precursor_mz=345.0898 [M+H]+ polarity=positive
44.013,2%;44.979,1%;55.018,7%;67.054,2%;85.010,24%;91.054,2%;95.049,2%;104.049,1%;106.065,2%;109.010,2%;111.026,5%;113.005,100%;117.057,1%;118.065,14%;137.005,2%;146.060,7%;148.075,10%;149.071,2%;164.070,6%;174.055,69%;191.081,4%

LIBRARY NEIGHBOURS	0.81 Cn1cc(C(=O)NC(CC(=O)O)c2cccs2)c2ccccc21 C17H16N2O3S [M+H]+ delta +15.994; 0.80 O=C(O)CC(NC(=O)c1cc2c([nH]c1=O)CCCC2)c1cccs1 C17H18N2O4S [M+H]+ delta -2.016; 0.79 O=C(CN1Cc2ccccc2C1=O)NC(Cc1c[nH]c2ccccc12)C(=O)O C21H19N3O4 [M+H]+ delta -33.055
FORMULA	C17H16N2O4S
SMILES	O=C(O)CC(NC(=O)c1ccc2c(c1)CCC(=O)N2)c1cccs1
INSTRUMENT	Orbitrap ID-X
COLLISION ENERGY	60% (normalized)
